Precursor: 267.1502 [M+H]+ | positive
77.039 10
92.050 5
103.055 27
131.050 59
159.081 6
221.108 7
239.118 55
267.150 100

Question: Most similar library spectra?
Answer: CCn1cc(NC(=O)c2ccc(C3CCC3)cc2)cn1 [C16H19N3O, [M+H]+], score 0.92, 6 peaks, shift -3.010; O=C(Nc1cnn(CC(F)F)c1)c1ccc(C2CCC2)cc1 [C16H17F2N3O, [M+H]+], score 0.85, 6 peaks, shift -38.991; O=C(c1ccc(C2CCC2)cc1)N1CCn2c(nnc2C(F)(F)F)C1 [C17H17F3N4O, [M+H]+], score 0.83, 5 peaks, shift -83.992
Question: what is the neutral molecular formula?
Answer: C17H18N2O
Question: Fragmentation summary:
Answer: 239.118 C15H15N2O+, 221.108 C15H13N2+, 159.081 C11H11O+, 131.050 C9H7O+, 103.055 C8H7+, 92.050 C6H6N+, 77.039 C6H5+
Question: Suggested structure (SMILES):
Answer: O=C(NCc1cccnc1)c1ccc(C2CCC2)cc1
Question: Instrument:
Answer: Bruker timsTOF Pro 2
Question: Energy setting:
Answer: 20/40/60 eV combined
